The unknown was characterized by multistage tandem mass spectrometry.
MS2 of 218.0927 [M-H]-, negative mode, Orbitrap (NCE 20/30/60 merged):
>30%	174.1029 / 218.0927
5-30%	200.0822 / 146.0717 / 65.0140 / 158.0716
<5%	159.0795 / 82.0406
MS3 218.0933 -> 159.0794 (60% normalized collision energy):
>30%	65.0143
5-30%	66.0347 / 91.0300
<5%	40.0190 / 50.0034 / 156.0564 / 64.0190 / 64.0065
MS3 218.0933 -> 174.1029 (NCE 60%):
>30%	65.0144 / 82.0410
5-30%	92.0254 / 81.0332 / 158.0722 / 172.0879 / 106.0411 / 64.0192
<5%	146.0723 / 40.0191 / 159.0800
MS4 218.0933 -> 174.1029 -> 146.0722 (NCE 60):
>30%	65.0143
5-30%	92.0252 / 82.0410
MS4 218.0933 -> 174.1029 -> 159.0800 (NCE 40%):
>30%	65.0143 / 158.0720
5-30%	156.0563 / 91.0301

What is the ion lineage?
C11H12N3O2- -(C2H3O2)-> C9H9N3-
C11H12N3O2- -(CO2)-> C10H12N3- -(C2H4)-> C8H8N3-
C11H12N3O2- -(CO2)-> C10H12N3- -(CH3)-> C9H9N3-
{"formula": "C11H13N3O2", "smiles": "Cc1nc2ccnn2c(C)c1CCC(=O)O", "name": "3-{5,7-dimethylpyrazolo[1,5-a]pyrimidin-6-yl}propanoic acid"}
